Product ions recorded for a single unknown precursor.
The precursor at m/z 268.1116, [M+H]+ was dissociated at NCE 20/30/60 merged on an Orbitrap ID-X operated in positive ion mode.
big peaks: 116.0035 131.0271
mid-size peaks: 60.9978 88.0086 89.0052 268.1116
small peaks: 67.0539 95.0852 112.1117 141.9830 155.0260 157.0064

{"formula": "C12H17N3O2S", "smiles": "COc1cnc(NC(=O)NCC2CC=CCC2)s1", "name": "1-[(cyclohex-3-en-1-yl)methyl]-3-(5-methoxy-1,3-thiazol-2-yl)urea"}
